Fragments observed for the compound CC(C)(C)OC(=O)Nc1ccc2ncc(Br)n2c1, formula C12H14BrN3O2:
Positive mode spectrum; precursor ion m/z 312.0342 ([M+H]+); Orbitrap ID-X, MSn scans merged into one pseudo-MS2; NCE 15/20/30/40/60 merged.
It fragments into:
strong (>30%): 255.971 [C8H7BrN3O2+] 133.063 [C7H7N3+] 211.982 [C7H7BrN3+]
medium (5-30%): 237.961 [C8H5BrN3O+] 159.043 [C8H5N3O+] 79.042 106.052 312.034 [C12H15BrN3O2+] 132.056 [C7H6N3+]
weak (<5%): 52.031 131.048 [C7H5N3+] 80.037 105.045
